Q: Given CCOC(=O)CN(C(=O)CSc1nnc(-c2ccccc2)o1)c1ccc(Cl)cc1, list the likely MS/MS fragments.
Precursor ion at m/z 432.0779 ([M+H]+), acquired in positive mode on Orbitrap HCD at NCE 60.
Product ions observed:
Large (30-100%):
105.033, 103.054
Medium (5-30%):
140.026, 95.049, 159.055
Small (0-5%):
145.040, 152.026, 138.010
